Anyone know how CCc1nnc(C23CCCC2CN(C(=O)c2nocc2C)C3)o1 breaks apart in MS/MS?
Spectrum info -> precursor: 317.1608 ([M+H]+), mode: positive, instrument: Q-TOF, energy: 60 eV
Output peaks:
Major (30-100%)	110.0243	77.0394
Moderate (5-30%)	91.0550	81.0705	93.0708	79.0552	97.0401	109.0653	108.0812	84.0452	177.1025	99.0562	110.0971
Minor (0-5%)	163.0872	165.1030
CCS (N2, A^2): 173.4
